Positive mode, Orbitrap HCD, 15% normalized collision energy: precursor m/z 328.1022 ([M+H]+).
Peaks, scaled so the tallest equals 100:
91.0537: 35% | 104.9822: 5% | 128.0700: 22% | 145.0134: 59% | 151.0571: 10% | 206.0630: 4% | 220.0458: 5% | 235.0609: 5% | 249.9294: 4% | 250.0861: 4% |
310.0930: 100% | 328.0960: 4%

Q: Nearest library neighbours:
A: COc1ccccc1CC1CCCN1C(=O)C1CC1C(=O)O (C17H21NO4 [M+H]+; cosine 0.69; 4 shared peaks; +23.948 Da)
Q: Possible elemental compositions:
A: C8H18FN7O2S2 (+0.6 ppm), C15H18FNO4S (+2.6 ppm), C10H16ClF6N3 (+3.8 ppm), C15H21NO3S2 (-4.2 ppm); 27 CHNOPSFCl formulas within 5 ppm
Q: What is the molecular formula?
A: C15H21NO3S2
Q: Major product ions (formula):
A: 310.0930 C15H20NO2S2+, 145.0134 C6H9S2+, 91.0537 C7H7+
Q: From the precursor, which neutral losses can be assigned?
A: H2O (water) to 310.0930
Q: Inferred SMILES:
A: O=C(COCc1ccccc1)NCC1(O)CSCCSC1
